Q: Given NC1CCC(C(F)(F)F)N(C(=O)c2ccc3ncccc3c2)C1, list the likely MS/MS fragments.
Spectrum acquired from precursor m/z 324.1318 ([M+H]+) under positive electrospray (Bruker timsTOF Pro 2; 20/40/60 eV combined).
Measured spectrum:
ms2 <- data.frame(MZ = c(128.0498, 129.0575, 130.0648, 156.0448, 158.0602, 324.1325),
  y = c(14, 29, 19, 17, 14, 100),
  ann = c("C9H6N+", "C9H7N+", "C9H8N+", "C10H6NO+", "C10H8NO+", "C16H17F3N3O+"))
